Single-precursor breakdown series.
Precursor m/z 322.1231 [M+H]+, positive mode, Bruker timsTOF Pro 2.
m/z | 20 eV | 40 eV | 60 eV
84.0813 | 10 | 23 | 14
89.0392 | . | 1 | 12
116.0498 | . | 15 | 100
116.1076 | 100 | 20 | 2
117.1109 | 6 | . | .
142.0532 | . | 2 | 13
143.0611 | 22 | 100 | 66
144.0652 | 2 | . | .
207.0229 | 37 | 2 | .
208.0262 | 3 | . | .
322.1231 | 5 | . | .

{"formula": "C15H19N3O3S", "smiles": "COC1CCN(S(=O)(=O)Nc2cccc3cccnc23)CC1"}
